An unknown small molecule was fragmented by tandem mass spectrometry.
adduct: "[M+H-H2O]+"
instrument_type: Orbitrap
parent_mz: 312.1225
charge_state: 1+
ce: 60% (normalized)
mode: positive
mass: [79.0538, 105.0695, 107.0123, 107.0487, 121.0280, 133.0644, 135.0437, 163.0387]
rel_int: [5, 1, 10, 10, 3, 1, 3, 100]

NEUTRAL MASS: 329.1263
FRAGMENTS: 163.0387 C9H7O3+; 121.0280 C7H5O2+; 107.0487 C7H7O+; 107.0123 C6H3O2+; 79.0538 C6H7+
FORMULA: C18H19NO5
RDBE: 10
GROUPS: amide, alcohol, benzene ring, furan
SMILES: O=C(NCC1(O)CCCc2occc21)c1cccc2c1OCCO2
